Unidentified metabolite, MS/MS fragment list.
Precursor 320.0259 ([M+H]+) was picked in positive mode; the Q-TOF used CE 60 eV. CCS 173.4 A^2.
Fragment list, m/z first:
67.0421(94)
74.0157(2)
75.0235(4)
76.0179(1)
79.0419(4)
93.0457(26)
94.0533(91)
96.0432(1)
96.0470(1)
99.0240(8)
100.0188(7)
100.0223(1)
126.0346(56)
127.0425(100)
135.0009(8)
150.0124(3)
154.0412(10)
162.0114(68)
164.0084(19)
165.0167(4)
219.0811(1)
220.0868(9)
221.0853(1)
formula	C14H10ClN3O2S
smiles	O=S(=O)(Nc1ccncc1)c1ccc(Cl)c2ncccc12
